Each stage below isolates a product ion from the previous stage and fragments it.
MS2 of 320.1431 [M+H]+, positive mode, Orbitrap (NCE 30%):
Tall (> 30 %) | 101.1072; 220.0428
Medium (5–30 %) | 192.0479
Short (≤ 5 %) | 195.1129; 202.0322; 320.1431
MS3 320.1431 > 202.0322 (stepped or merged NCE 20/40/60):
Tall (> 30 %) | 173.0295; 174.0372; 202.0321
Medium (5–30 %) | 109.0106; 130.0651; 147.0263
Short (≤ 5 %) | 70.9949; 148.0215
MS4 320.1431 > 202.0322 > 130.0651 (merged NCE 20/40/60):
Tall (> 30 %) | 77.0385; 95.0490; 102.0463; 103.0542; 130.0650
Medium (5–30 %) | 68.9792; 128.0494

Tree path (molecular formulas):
C16H22N3O2S+ -(C5H14N2O)-> C11H8NOS+ -(C2OS)-> C9H8N+
1. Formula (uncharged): C16H21N3O2S
2. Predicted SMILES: S1CC(CC(=O)N2CCN(C)CC2)C(=O)Nc2ccccc21
